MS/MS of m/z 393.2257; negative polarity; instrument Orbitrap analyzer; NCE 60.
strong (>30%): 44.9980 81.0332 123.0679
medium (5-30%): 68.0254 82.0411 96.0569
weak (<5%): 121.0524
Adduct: [M+HCOO]-
Formula: C17H28N6O2
Smiles: O=C(NCC1(N2CCOCC2)CCCCC1)N1CCn2cnnc2C1
